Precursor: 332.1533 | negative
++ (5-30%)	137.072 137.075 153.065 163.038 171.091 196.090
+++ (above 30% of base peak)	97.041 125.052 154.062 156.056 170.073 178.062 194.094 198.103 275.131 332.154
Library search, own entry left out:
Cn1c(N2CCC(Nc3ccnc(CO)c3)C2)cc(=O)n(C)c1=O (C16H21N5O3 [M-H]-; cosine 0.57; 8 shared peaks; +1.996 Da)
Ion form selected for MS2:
[M-H]-
Which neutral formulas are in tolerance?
C18H24ClN3O (-0.6 ppm), C16H20FN5O2 (+1.4 ppm), C11H20F5N5O (+5.3 ppm), C8H25ClFN9S (-6.1 ppm), C18H23NO5 (+8.9 ppm); 35 CHNOPSFCl formulas within 10 ppm
State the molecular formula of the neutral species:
C16H20FN5O2
Fragmentation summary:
194.094 C9H12N3O2-; 178.062 C8H8N3O2-; 156.056 C9H6N3-; 154.062 C6H8N3O2-; 125.052 C6H6FN2-
Putative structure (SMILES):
Cc1cnc(NC2CCN(c3cc(=O)n(C)c(=O)n3C)C2)c(F)c1
MS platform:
Bruker timsTOF Pro 2
CE:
40 eV
Collision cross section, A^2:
185.4
